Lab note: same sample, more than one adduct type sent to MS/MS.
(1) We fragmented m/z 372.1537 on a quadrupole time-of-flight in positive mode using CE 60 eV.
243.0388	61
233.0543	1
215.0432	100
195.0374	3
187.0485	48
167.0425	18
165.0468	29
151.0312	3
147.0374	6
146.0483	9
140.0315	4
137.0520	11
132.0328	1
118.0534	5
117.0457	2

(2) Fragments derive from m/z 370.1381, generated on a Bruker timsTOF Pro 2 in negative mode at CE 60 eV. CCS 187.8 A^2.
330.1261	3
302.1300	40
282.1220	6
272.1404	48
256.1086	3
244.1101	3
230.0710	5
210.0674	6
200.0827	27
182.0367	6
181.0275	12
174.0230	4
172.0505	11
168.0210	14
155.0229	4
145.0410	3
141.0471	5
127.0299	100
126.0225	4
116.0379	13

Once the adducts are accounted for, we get 371.1464 from 372.1537 as [M+H]+; 371.1454 from 370.1381 as [M-H]-.
Question: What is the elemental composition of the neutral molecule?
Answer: C17H20F3N3O3
Question: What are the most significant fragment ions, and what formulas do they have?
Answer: from the [M-H]- precursor, 302.1300 C16H17FN3O2-; 272.1404 C15H18N3O2-; 200.0827 C11H10N3O-; 127.0299 C8H3N2-; 116.0379 C7H4N2-
Question: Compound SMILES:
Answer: CCN(CC1CCOC1)C(=O)c1ccc2c(c1)[nH]c(=O)n2CC(F)(F)F
